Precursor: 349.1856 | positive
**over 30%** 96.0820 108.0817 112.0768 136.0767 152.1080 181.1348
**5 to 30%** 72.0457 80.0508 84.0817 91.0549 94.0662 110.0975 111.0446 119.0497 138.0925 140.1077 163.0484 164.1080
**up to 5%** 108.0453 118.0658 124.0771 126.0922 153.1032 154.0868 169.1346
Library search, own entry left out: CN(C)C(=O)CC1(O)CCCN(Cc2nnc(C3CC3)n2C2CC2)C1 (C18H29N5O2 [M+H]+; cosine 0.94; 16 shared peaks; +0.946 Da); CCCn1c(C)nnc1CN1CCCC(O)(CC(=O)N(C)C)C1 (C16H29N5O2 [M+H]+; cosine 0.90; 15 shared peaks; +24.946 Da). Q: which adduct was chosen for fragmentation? [M+H]+. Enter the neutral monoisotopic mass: 348.1773. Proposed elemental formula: C15H23F3N4O2. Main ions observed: 163.0484 C6H6F3N2+, 112.0768 C6H10NO+, 110.0975 C7H12N+, 96.0820 C6H10N+, 72.0457 C3H6NO+. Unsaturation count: 5. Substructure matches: amide, alcohol, tertiary amine, piperidine, imidazole, trifluoromethyl. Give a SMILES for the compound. CN(C)C(=O)CC1(O)CCCN(Cc2nccn2CC(F)(F)F)C1. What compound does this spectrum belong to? 2-(3-hydroxy-1-{[1-(2,2,2-trifluoroethyl)-1H-imidazol-2-yl]methyl}piperidin-3-yl)-N,N-dimethylacetamide. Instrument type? Bruker timsTOF Pro 2. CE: 60 eV. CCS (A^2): 174.2.
